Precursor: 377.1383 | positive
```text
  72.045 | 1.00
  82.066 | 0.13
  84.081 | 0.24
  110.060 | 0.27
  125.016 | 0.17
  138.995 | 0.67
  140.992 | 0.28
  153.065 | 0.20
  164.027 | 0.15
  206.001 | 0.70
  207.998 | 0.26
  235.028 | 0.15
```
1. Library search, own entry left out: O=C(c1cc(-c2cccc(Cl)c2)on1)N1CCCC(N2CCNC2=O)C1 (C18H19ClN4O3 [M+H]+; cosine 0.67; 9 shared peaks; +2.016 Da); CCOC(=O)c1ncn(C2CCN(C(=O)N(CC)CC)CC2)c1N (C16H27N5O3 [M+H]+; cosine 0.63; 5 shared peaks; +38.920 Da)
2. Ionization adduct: [M+H]+
3. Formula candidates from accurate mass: C14H22FN4O5P (-0.4 ppm), C15H22ClFN4O4 (-0.9 ppm), C18H21ClN4O3 (+2.1 ppm), C14H19F3N6OS (+4.5 ppm), C12H22ClN8O2P (+4.9 ppm); 130 CHNOPSFCl formulas within 10 ppm
4. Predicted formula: C18H21ClN4O3
5. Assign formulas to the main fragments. 206.001 C10H5ClNO2+; 110.060 C6H8NO+; 72.045 C3H6NO+
6. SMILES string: CN(C)C(=O)NC1CCN(C(=O)c2cc(-c3cccc(Cl)c3)on2)CC1
7. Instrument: Bruker timsTOF Pro 2
8. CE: 40 eV
9. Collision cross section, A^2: 191.5
